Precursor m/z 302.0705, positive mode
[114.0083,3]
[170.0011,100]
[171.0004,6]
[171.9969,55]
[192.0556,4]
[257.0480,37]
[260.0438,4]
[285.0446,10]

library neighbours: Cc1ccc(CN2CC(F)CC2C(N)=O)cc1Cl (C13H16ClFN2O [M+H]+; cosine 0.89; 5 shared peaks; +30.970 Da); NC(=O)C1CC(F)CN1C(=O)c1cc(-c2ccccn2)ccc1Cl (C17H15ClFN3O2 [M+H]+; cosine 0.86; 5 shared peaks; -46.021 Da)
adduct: [M+H]+
candidate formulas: C12H13ClFN3O3 (+0.9 ppm), C11H16N3O3PS (-5.9 ppm), C11H10F3N5S (+7.7 ppm); 48 CHNOPSFCl formulas within 10 ppm
formula: C12H13ClFN3O3
groups: amide, methoxy, pyridine, pyrrolidine, aryl chloride
smiles: COc1ncc(C(=O)N2CC(F)CC2C(N)=O)cc1Cl
instrument: Bruker timsTOF Pro 2
collision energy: 20 eV
ccs: 166.4
